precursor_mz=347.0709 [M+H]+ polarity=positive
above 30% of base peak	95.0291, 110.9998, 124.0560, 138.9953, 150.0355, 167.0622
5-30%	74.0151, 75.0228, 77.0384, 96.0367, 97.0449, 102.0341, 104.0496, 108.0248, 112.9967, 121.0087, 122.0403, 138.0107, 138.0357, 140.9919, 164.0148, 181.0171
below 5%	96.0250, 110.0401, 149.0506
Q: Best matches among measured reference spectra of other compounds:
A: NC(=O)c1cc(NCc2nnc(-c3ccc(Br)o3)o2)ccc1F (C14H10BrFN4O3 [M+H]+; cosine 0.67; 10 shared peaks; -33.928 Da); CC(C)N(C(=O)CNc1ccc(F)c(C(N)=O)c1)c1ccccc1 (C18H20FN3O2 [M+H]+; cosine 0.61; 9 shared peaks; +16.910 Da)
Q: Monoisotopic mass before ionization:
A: 346.0633
Q: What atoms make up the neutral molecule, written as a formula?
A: C16H12ClFN4O2
Q: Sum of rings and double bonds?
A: 12
Q: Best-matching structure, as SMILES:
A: NC(=O)c1ccc(NCc2nnc(-c3cccc(Cl)c3)o2)cc1F
Q: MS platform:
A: Bruker timsTOF Pro 2
Q: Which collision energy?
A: 60 eV
Q: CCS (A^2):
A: 189.2
